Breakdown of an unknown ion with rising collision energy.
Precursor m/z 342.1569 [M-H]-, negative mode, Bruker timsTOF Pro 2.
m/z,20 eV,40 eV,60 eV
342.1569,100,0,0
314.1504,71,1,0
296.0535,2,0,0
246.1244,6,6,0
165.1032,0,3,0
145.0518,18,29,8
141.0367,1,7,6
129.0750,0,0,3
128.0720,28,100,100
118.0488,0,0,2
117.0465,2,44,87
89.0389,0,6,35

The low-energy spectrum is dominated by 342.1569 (C17H20N5O3-), the high-energy spectrum by 128.0720 (C6H10NO2-).
formula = C17H21N5O3
smiles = CC1(C(=O)O)CCN(C(=O)CCCn2nnc(-c3ccccc3)n2)C1
